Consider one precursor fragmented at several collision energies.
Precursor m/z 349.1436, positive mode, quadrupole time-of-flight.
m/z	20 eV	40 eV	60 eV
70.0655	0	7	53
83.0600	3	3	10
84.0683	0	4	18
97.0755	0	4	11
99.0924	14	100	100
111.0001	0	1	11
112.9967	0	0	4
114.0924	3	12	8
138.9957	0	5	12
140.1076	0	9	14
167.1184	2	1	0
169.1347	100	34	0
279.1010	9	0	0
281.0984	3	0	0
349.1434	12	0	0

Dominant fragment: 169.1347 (C9H17N2O+) at low energy, 99.0924 (C5H11N2+) at high energy.
{"adduct": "[M+H]+", "fragments": "169.1347 C9H17N2O+, 140.1076 C8H14NO+, 114.0924 C6H12NO+, 111.0001 C6H4Cl+, 99.0924 C5H11N2+, 97.0755 C5H9N2+, 84.0683 C4H8N2+, 83.0600 C4H7N2+", "formula": "C17H21ClN4O2", "smiles": "CC(C)C(=O)N1CCN(Cc2noc(-c3ccc(Cl)cc3)n2)CC1"}
